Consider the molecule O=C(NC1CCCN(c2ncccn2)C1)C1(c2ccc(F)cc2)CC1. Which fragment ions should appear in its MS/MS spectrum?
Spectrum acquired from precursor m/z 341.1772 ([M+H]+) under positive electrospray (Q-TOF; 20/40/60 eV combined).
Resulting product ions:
79.0293,33 <C4H3N2+>
108.0561,160 <C5H6N3+>
109.0452,159 <C7H6F+>
115.0547,375 <C9H7+>
133.0454,172 <C9H6F+>
134.0718,230 <C7H8N3+>
135.0609,903 <C9H8F+>
162.1031,507 <C9H12N3+>
163.0557,20 <C10H8FO+>
341.1781,999 <C19H22FN4O+>
CCS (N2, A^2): 178.1
